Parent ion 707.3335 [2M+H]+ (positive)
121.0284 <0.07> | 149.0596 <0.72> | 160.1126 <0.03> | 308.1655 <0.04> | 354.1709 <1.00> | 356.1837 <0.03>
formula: C21H23NO4
fragments: 354.1709 C21H24NO4+, 308.1655 C20H22NO2+, 149.0596 C9H9O2+, 121.0284 C7H5O2+
smiles: c1cc(C(=O)N2CCC(C(=O)O)(c3ccccc3)CC2)ccc1OCC
instrument: Bruker timsTOF Pro 2
collision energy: stepped 20/40/60 eV
ccs: 274.3
